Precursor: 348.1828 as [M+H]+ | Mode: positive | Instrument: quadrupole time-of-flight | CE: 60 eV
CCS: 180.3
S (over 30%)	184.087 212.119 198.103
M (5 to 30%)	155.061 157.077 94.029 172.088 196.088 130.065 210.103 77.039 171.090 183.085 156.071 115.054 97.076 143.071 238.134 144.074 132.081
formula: C20H21N5O
smiles: O=C(c1ccc[nH]1)N1CCCN(c2ccc(-c3ccccc3)nn2)CC1
